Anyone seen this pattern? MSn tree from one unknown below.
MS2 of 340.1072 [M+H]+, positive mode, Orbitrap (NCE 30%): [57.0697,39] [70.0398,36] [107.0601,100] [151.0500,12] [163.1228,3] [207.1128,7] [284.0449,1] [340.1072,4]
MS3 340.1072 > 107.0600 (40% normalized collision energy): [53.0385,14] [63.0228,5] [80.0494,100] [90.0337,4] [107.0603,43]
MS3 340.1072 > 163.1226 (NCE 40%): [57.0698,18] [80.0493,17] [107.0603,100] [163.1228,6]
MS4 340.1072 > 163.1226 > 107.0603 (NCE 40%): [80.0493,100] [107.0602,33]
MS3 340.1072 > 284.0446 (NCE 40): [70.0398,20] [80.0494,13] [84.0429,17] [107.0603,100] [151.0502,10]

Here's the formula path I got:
C13H18N5O4S+ -(C4H8)-> C9H10N5O4S+
{"formula": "C13H17N5O4S", "smiles": "C(=O)(Nc1ccc(S(=O)(=O)Nn2cnnc2)cc1)OCCCC"}
